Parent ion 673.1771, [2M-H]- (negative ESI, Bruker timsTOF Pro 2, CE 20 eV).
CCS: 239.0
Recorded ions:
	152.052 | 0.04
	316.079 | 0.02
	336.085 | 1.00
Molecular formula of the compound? C17H14F3NO3
In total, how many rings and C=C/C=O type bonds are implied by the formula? 10
Give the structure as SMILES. Cc1c(F)cccc1C(=O)NC(CC(=O)O)c1ccc(F)cc1F
